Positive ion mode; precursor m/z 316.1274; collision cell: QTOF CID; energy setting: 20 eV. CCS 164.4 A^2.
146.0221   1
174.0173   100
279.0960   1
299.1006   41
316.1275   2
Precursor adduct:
[M+H]+
Mass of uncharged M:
315.1195
MolecularFormula:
C14H16F3N3O2
Which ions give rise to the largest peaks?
299.1006 C14H14F3N2O2+, 174.0173 C7H3F3NO+
Calculate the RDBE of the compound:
7
Structural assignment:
O=C(N)C1CCCC(NC(=O)c2cccnc2C(F)(F)F)C1
